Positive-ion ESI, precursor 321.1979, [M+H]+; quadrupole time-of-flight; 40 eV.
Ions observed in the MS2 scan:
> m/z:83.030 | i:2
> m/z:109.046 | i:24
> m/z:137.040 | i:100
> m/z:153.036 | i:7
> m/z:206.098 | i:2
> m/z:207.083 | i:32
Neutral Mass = 320.1900
Precursor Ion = C18H26FN2O2+
Fragments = 207.083 C12H12FO2+; 137.040 C8H6FO+; 109.046 C7H6F+
Diagnostic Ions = 109.046 = fluorobenzyl
Formula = C18H25FN2O2
Rdbe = 7
Groups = amide; secondary amine; benzene ring; pyrrolidine; aryl fluoride
Smiles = CNCC1CCN(C(=O)c2ccc(F)c(COCC3CC3)c2)C1
